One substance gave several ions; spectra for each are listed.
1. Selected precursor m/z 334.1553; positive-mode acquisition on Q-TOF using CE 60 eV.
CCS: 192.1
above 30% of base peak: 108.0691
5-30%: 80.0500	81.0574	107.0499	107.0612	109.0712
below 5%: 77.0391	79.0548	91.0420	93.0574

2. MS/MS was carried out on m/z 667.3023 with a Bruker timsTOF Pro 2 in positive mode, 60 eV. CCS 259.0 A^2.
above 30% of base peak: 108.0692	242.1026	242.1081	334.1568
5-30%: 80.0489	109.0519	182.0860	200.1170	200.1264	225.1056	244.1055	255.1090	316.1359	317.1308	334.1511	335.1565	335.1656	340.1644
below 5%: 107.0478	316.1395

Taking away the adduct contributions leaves 333.1480 from 334.1553 as [M+H]+, 333.1475 from 667.3023 as [2M+H]+.
Question: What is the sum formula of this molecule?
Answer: C20H19N3O2
Question: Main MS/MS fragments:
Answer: from the [2M+H]+ precursor, 334.1568 C20H20N3O2+; 200.1170 C12H14N3+; 108.0692 C6H8N2+; 107.0478 C7H7O+; 80.0489 C5H6N+
Question: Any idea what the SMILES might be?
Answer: O=C(Cc1cccc(O)c1)Nc1ccc(NCc2ccccn2)cc1
Question: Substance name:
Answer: 2-(3-hydroxyphenyl)-N-(4-{[(pyridin-2-yl)methyl]amino}phenyl)acetamide
